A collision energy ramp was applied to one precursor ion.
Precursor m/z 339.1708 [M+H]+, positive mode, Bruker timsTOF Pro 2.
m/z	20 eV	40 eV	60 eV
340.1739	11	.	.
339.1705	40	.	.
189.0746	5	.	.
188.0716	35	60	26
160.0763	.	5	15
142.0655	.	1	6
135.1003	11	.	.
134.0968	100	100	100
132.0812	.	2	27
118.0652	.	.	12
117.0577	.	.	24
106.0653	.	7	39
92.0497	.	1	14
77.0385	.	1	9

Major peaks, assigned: 188.0716 C11H10NO2+; 160.0763 C10H10NO+; 134.0968 C9H12N+; 132.0812 C9H10N+; 118.0652 C8H8N+; 117.0577 C8H7N+; 106.0653 C7H8N+; 92.0497 C6H6N+. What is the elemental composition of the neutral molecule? C20H22N2O3. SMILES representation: Cc1cccc(CCCOC(=O)c2ccc3c(c2)CCC(=O)N3C)n1.
